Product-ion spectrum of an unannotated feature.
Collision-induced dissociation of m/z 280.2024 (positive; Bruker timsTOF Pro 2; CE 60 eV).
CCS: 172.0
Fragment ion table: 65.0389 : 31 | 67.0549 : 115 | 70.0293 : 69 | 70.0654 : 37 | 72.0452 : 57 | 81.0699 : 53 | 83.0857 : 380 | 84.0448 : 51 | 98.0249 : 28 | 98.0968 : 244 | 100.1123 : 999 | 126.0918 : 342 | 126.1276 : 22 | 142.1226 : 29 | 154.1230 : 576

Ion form [M+H]+; neutral M computed as 280.2024 - 1.0073 = 279.1951.
Even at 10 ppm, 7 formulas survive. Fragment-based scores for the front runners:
C8H25N9S -0.9 ppm, 57%
C15H25N3O2 +1.6 ppm, 93%
C8H22FN9O +7.1 ppm, 73%
The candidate C15H25N3O2 wins on explained fragment intensity; error +1.6 ppm, RDBE 5.
Major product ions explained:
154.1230 C9H16NO+, loss of C6H10N2O
126.0918 C7H12NO+, loss of C8H14N2O
100.1123 C6H14N+, loss of C9H12N2O2
98.0968 C6H12N+, loss of C9H14N2O2
83.0857 C6H11+, loss of C9H15N3O2
For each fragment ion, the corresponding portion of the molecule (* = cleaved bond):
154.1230 *CCC(=O)N1CCCCC1C
126.0918 *C(=O)N1CCCCC1C
100.1123 *N1CCCCC1C
98.0968 *N1CCCCC1C
Solution: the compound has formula C15H25N3O2 and SMILES CC1CCCCN1C(=O)CCNC(=O)NC1CC=CC1.
